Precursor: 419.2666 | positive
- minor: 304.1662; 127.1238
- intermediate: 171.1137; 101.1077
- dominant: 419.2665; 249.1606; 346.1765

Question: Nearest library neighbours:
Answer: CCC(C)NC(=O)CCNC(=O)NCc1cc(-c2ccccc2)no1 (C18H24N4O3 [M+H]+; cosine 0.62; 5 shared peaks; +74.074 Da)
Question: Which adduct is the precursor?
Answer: [M+H]+
Question: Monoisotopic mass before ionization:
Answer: 418.2580
Question: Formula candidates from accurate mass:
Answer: C23H30N8 (0.0 ppm), C22H34N4O4 (+3.2 ppm), C21H37F2N2O2P (+7.8 ppm); 52 CHNOPSFCl formulas within 10 ppm
Question: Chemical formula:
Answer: C22H34N4O4
Question: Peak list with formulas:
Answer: 346.1765 C18H24N3O4+, 304.1662 C16H22N3O3+, 249.1606 C14H21N2O2+, 171.1137 C8H15N2O2+, 101.1077 C5H13N2+
Question: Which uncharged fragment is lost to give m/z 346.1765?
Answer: C4H11N
Question: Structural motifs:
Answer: amide, methoxy, urea, benzene ring
Question: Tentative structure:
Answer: c1(OC)ccccc1CC(=O)N1CCCN(C(=O)NCCC(=O)NC(C)CC)CC1
Question: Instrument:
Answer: Bruker timsTOF Pro 2
Question: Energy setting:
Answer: 20 eV
Question: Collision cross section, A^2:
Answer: 195.4
